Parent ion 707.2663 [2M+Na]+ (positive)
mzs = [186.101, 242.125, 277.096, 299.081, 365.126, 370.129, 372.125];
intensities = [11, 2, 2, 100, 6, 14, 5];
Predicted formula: C19H19FN2O3
Structure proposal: C12C=CC(C1)C1C(=O)N(CC(=O)N(C)Cc3cccc(F)c3)C(=O)C21
Instrument: Bruker timsTOF Pro 2
Collision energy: 60 eV
CCS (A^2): 254.5
